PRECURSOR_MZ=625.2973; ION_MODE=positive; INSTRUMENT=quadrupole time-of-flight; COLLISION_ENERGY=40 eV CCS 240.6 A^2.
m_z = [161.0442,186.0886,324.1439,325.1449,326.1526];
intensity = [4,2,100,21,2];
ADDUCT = [2M+Na]+
FORMULA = C15H19N5O2
FRAGMENTS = 324.1439 C15H19N5NaO2+; 161.0442 C5H6N4NaO+
GROUPS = methoxy, urea, benzene ring
SMILES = COc1cccc2c1CCN(C(=O)NCc1ncnn1C)C2
